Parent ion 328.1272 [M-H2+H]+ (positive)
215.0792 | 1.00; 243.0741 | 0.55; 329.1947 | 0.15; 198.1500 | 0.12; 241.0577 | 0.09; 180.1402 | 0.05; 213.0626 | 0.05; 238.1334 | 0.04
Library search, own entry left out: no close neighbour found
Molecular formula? C15H18F3N3O2
Fragment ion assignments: 243.0741 C11H10F3N2O+, 215.0792 C10H10F3N2+, 213.0626 C10H8F3N2+
Structural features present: amide; pyridine; morpholine; pyrrolidine; trifluoromethyl
Compound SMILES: O=C(C1CCCN1c1cc(C(F)(F)F)ccn1)N1CCOCC1
State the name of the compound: 4-{1-[4-(trifluoromethyl)pyridin-2-yl]pyrrolidine-2-carbonyl}morpholine
Instrument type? Bruker timsTOF Pro 2
Energy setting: 20 eV
Collision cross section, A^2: 168.8
